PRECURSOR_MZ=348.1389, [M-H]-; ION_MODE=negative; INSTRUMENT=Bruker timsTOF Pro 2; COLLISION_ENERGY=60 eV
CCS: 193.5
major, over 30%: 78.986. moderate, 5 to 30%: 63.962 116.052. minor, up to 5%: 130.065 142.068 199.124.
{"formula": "C17H23N3O3S", "fragments": "130.065 C9H8N-, 116.052 C8H6N-, 78.986 CH3O2S-, 63.962 O2S-", "smiles": "c12ccccc1cc(C1CCCCN1C(=O)CN(C)S(C)(=O)=O)[nH]2"}
